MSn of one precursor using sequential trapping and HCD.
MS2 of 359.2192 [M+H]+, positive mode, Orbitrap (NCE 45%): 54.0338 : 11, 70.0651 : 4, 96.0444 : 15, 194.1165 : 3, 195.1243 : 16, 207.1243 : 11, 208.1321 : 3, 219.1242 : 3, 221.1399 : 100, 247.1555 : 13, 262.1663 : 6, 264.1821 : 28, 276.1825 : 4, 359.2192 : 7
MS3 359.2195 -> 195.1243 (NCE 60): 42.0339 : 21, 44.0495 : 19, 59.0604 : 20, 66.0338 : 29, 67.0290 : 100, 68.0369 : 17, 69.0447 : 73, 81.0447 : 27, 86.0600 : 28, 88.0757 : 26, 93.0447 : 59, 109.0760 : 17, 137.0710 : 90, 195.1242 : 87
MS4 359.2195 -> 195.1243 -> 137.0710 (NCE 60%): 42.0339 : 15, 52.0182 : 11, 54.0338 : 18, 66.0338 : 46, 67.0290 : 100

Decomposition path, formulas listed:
C18H27N6O2+ -(C9H12N2O)-> C9H15N4O+ -(C2H6N2)-> C7H9N2O+
Question: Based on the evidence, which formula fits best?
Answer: C18H26N6O2
Question: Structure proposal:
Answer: Cc1nc(N2CCOCC2)cc(N2CCN(Cc3cnoc3C)CC2)n1
